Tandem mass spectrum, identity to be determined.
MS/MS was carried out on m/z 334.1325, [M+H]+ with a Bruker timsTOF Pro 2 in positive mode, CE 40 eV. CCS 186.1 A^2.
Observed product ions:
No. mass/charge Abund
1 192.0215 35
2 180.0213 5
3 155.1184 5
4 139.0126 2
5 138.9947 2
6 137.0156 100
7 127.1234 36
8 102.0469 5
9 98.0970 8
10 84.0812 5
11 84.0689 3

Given [M+H]+, one obtains M = 334.1325 - 1.0073 = 333.1252 Da.
Elemental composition C17H20ClN3O2 (+2.5 ppm, RDBE 9), picked from 59 formulas within 10 ppm.
Major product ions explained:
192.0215 C10H7ClNO+, loss of C7H14N2O
180.0213 C9H7ClNO+, loss of C8H14N2O
155.1184 C8H15N2O+, loss of C9H6ClNO
127.1234 C7H15N2+, loss of C10H6ClNO2
98.0970 C6H12N+, loss of C11H9ClN2O2
84.0812 C5H10N+, loss of C12H11ClN2O2
84.0689 C4H8N2+, loss of C13H13ClNO2
The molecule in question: 4-{[5-(3-chlorophenyl)-1,3-oxazol-2-yl]methyl}-3-(propan-2-yl)piperazin-2-one (C17H20ClN3O2), SMILES CC(C)C1C(=O)NCCN1Cc1ncc(-c2cccc(Cl)c2)o1.
